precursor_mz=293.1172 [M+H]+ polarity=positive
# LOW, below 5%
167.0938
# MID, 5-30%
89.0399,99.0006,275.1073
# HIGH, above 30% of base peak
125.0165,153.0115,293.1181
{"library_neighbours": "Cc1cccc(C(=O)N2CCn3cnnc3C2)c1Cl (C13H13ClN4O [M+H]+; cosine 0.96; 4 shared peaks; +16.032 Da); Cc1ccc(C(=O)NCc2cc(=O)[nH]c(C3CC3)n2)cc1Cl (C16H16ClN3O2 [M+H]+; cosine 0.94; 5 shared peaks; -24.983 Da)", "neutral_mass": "292.1091", "candidate_formulas": "C10H18FN4O3P (-0.5 ppm), C12H22ClN2O2P (-2.8 ppm), C14H17ClN4O (+2.9 ppm), C13H18F2O5 (-7.9 ppm); 39 CHNOPSFCl formulas within 10 ppm", "formula": "C14H17ClN4O", "smiles": "Cc1c(Cl)cccc1C(=O)Nc1nc(C(C)C)nn1C", "name": "3-chloro-2-methyl-N-[1-methyl-3-(propan-2-yl)-1H-1,2,4-triazol-5-yl]benzamide", "instrument": "Bruker timsTOF Pro 2", "collision_energy": "20/40/60 eV combined", "ccs": "172.7"}
